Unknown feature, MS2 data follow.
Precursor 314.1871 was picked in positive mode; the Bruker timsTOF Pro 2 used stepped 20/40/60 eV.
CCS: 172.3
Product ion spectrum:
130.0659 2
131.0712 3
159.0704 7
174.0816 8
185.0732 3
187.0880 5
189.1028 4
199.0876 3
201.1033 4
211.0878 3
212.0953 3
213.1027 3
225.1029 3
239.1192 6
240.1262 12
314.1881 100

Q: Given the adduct [M+H]+, what is the neutral mass? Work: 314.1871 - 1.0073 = 313.1798 Da.
Filtering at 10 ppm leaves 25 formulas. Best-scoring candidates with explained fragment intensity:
C18H23N3O2 +2.5 ppm, 96%
C8H21F2N9O2 +3.8 ppm, 89%
C11H20FN9O +7.5 ppm, 85%
The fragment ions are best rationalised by C18H23N3O2 (delta +2.5 ppm, RDBE 9).
MS2 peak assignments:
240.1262 C15H16N2O+, loss of C3H8NO
239.1192 C15H15N2O+, loss of C3H9NO
187.0880 C11H11N2O+, loss of C7H13NO
174.0816 C10H10N2O+, loss of C8H14NO
159.0704 C10H9NO+, loss of C8H15N2O
Possible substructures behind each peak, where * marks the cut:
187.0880 *N(*)c1c(C)cnc2c(OC)cccc12
Spectrum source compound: c1(OC)cccc2c(N3CCCC(CC(N)=O)C3)c(C)cnc12, C18H23N3O2.
